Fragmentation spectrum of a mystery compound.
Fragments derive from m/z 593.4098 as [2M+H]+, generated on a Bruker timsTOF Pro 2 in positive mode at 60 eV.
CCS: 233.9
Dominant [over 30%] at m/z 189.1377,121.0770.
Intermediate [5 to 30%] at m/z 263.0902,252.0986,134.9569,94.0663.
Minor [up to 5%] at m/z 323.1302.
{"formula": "C18H24N4", "smiles": "C1CCCC1n1cc2c(n1)C(NCc1cccnc1)CCC2"}
